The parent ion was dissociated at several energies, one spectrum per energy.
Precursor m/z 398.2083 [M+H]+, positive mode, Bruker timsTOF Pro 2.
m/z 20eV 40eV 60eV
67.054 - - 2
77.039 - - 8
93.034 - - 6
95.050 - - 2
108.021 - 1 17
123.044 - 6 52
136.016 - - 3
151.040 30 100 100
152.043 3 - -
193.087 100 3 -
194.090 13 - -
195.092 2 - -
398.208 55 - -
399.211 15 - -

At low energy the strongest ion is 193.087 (C11H13O3+), but at high energy 151.040 (C8H7O3+) outgrows it.
Main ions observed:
193.087 C11H13O3+, 151.040 C8H7O3+, 123.044 C7H7O2+
Based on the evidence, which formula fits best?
C22H27N3O4
Can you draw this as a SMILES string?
COc1cc(C(=O)N2CCC(C(=O)Nc3ccccn3)CC2)ccc1OC(C)C
